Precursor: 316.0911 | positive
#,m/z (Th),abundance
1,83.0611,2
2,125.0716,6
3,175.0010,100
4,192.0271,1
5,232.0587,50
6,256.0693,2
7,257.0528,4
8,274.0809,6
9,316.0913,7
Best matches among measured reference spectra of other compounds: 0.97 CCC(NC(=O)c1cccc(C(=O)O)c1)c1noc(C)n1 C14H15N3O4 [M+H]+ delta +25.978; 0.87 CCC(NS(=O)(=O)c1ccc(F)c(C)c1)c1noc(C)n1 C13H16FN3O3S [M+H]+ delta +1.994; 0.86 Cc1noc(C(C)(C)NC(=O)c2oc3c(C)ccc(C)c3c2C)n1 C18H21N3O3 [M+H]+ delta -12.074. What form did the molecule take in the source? [M+H]+. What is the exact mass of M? 315.0831. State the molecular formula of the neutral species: C13H12F3N3O3. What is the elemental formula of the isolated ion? C13H13F3N3O3+. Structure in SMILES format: CCC(NC(=O)c1cc(F)c(F)c(O)c1F)c1noc(C)n1. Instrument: Bruker timsTOF Pro 2. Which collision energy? 20 eV. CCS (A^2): 165.3.
